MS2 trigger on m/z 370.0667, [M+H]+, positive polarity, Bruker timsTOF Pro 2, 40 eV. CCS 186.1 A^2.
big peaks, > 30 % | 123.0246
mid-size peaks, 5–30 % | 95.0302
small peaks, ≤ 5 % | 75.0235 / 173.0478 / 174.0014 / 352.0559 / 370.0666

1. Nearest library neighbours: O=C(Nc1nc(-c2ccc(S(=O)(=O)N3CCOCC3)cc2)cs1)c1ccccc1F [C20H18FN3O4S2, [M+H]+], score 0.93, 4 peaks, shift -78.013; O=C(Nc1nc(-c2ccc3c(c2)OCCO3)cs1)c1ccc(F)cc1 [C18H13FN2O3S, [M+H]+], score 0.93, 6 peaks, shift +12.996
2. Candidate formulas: C15H13F2N3O4S (-0.2 ppm), C11H12N7O6P (+2.0 ppm), C18H12FN3O3S (+2.9 ppm), C18H7N7O3 (-4.4 ppm), C20H10F3NO3 (-5.0 ppm); 148 CHNOPSFCl formulas within 10 ppm
3. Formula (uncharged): C18H12FN3O3S
4. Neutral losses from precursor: H2O (water) to 352.0559
5. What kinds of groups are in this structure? amide; lactam; benzene ring; thiazole; aryl fluoride
6. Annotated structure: c1(-c2csc(NC(=O)c3ccccc3F)n2)ccc2c(c1)NC(=O)CO2
